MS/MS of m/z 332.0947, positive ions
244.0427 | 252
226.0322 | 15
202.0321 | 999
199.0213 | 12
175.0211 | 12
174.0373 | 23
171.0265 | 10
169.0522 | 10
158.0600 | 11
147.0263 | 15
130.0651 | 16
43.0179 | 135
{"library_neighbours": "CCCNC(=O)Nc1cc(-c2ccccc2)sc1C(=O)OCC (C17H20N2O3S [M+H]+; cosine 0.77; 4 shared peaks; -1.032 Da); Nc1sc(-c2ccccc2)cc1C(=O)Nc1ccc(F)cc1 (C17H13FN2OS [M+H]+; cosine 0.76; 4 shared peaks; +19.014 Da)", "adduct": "[M+H]+", "candidate_formulas": "C9H21N3O6S2 (+0.7 ppm), C17H17NO4S (-1.2 ppm), C16H15FN3O2P (-3.5 ppm); 35 CHNOPSFCl formulas within 5 ppm", "formula": "C17H17NO4S", "precursor_ion": "C17H18NO4S+", "fragments": "244.0427 C13H10NO2S+; 43.0179 C2H3O+", "groups": "ester, amide, ketone, benzene ring, thiophene", "smiles": "CCOC(=O)c1c(NC(C)=O)sc(C(C)=O)c1-c1ccccc1", "name": "ethyl 5-acetyl-2-(acetylamino)-4-phenylthiophene-3-carboxylate", "instrument": "Orbitrap ID-X", "collision_energy": "60% (normalized)"}
